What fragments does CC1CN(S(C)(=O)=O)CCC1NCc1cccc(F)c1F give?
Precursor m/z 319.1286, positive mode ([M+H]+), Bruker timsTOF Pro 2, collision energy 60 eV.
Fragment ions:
127.0359 | 100 <C7H5F2+>
98.0968 | 91 <C6H12N+>
96.0813 | 25 <C6H10N+>
82.0654 | 22 <C5H8N+>
101.0201 | 13
107.0297 | 7 <C7H4F+>
81.0574 | 6 <C5H7N+>
79.0546 | 6 <C6H7+>
80.0497 | 5
70.0655 | 5 <C4H8N+>
77.0392 | 5
83.0732 | 5 <C5H9N+>
CCS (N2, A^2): 166.3
